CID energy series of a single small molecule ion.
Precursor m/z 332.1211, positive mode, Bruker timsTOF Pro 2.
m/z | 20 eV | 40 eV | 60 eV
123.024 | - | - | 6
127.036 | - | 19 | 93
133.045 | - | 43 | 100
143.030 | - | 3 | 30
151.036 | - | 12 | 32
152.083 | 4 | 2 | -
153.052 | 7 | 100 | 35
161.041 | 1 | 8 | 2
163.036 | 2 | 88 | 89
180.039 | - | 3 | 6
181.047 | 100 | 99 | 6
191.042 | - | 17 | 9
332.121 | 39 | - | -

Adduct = [M+H]+
Fragments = 191.042 C10H5F2N2+, 153.052 C9H7F2+, 151.036 C9H5F2+, 133.045 C9H6F+, 127.036 C7H5F2+
Formula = C17H15F2N3O2
Smiles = n1c(-c2noc(C3CC3c3ccc(F)cc3F)n2)coc1CCC
